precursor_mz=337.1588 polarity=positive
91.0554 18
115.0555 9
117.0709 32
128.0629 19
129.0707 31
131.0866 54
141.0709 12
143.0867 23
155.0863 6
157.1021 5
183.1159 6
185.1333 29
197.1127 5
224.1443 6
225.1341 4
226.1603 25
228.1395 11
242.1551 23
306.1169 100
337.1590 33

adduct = [M+NH4]+
formula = C12H16F3N5O2
fragments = 306.1169 C11H15F3N5O2+
name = (3S,4S)-N-[1-(carbamoylmethyl)-1H-pyrazol-3-yl]-1-methyl-4-(trifluoromethyl)pyrrolidine-3-carboxamide
smiles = CN1CC(C(=O)Nc2ccn(CC(N)=O)n2)C(C(F)(F)F)C1
instrument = Bruker timsTOF Pro 2
collision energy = 20/40/60 eV combined
ccs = 172.8
